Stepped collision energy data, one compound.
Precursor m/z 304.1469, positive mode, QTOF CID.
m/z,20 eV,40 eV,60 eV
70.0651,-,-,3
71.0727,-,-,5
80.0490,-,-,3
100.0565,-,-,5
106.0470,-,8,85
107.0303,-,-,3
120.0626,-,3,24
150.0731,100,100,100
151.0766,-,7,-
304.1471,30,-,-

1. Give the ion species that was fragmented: [M+H]+
2. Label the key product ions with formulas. 150.0731 C6H10F2NO+, 120.0626 C5H8F2N+, 106.0470 C4H6F2N+
3. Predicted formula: C13H19F2N3O3
4. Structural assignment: FC1(F)COCCN(Cc2nnc(C3CCCOC3)o2)C1
